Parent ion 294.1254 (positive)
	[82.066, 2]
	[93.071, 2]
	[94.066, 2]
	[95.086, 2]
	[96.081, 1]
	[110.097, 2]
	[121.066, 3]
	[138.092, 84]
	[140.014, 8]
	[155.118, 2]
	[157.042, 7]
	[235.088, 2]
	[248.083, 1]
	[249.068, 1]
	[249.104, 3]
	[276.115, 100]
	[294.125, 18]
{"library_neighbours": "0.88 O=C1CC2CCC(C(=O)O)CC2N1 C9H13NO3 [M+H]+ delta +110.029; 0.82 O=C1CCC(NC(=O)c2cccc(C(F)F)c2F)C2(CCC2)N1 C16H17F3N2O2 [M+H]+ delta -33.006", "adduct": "[M+H]+", "neutral_mass": "293.1176", "formula": "C14H16FN3O3", "fragments": "276.115 C14H15FN3O2+; 157.042 C6H6FN2O2+; 140.014 C6H3FNO2+; 138.092 C8H12NO+", "smiles": "O=C1CCC(NC(=O)c2cc(F)cnc2O)C2(CCC2)N1", "name": "5-fluoro-2-hydroxy-N-{6-oxo-5-azaspiro[3.5]nonan-9-yl}pyridine-3-carboxamide", "instrument": "Bruker timsTOF Pro 2", "collision_energy": "20 eV", "ccs": "167.7"}
